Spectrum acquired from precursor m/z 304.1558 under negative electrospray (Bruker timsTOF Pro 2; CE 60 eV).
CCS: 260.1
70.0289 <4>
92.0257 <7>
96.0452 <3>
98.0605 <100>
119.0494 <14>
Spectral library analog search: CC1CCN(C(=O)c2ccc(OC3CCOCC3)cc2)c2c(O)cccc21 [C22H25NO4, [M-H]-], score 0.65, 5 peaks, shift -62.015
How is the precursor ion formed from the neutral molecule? [M-H]-
What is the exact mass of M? 305.1627
Which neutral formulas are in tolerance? C10H23N7O2S (-1.0 ppm), C17H23NO4 (+1.2 ppm), C12H24ClN5O2 (+4.0 ppm), C11H24N5O3P (+4.6 ppm), C14H27NO4S (-9.8 ppm); 18 CHNOPSFCl formulas within 10 ppm
Deduce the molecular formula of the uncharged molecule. C17H23NO4
Note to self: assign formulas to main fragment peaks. 119.0494 C8H7O-, 98.0605 C5H8NO-, 92.0257 C6H4O-
Sum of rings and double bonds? 7
Enter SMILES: CCOc1ccc(CC(CNC(=O)C2CC2C)C(=O)O)cc1
